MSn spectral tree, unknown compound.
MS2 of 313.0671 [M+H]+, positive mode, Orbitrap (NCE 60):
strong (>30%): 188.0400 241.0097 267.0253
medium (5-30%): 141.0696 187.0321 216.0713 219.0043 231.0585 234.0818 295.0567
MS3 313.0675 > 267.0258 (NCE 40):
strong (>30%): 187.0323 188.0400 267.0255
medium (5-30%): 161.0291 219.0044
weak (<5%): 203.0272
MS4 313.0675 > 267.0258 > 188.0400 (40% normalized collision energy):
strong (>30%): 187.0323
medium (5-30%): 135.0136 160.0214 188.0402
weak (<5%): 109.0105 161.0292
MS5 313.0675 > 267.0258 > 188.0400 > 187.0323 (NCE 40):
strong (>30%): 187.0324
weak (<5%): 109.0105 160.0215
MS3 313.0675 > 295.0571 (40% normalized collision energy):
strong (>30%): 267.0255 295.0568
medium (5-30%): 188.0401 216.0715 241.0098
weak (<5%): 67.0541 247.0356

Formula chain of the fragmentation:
C13H17N2O3S2+ -(C2H6O)-> C11H11N2O2S2+ -(CH3O2S)-> C10H8N2S+ -(H)-> C10H7N2S+
C13H17N2O3S2+ -(H2O)-> C13H15N2O2S2+
1. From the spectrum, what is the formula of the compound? C13H16N2O3S2
2. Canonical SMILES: CS(=O)(=O)c1cccc2sc(N3CCCC(O)C3)nc12
3. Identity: 1-(4-methanesulfonyl-1,3-benzothiazol-2-yl)piperidin-3-ol
